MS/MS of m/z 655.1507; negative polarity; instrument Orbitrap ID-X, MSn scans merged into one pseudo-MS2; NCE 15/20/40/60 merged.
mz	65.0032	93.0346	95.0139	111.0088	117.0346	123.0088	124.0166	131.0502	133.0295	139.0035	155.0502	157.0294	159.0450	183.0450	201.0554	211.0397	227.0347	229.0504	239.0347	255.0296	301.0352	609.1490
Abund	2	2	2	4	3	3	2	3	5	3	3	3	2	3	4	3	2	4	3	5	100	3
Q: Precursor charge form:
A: [M+HCOO]-
Q: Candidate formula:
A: C27H30O16
Q: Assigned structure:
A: C1(OC2C(O)C(C)OC(Oc3cc(O)c4c(=O)c(O)c(-c5ccc(O)cc5)oc4c3O)C2O)OC(CO)C(O)C(O)C1O
Q: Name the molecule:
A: Rhodiosin
Q: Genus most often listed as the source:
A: Rhodiola
